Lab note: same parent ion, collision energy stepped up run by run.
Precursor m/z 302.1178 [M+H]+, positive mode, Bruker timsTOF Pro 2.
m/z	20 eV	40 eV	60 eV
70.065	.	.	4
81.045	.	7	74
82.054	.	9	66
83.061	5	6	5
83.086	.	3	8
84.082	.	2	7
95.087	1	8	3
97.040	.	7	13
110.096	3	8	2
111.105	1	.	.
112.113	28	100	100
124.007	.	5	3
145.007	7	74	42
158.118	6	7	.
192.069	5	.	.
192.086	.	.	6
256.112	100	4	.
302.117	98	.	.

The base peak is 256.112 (C11H18N3O2S+) when the collision energy is low and 112.113 (C7H14N+) when it is high.
Q: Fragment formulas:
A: 256.112 C11H18N3O2S+, 145.007 C4H5N2O2S+, 112.113 C7H14N+, 82.054 C4H6N2+, 81.045 C4H5N2+
Q: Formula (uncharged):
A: C12H19N3O4S
Q: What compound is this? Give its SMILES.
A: N1(S(=O)(=O)c2cn[nH]c2C)CCCCCCC1C(=O)O
